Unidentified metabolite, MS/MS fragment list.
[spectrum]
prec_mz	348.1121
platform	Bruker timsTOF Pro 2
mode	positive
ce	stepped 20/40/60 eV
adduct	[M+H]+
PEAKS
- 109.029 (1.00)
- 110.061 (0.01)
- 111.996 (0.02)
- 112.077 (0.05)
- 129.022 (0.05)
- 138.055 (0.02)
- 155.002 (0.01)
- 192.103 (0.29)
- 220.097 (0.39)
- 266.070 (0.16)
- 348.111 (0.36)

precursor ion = C17H19ClN3O3+
fragments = 220.097 C12H14NO3+, 192.103 C11H14NO2+, 109.029 C6H5O2+
formula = C17H18ClN3O3
rdbe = 10
smiles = Cc1ccc(C(=O)N2CCC(C(=O)Nc3ccc(Cl)cn3)CC2)o1
name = N-(5-chloropyridin-2-yl)-1-(5-methylfuran-2-carbonyl)piperidine-4-carboxamide
